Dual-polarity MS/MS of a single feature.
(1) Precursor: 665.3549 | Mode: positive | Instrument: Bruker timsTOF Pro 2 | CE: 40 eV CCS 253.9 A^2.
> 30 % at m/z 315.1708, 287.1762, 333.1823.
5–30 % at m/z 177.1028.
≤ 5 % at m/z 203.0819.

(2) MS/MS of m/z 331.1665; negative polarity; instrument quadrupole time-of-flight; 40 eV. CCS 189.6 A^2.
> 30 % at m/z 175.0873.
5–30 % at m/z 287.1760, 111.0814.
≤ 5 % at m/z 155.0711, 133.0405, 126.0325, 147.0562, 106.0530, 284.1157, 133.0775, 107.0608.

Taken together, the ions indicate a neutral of 332.1738 from 665.3549 as [2M+H]+, 332.1738 from 331.1665 as [M-H]-.
Formula: C18H24N2O4. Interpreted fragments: from the [M-H]- precursor, 287.1760 C17H23N2O2-; 175.0873 C10H11N2O-; 111.0814 C7H11O-. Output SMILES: CCC(CC)(CC(=O)Nc1ccc(N2CCCC2=O)cc1)C(=O)O.
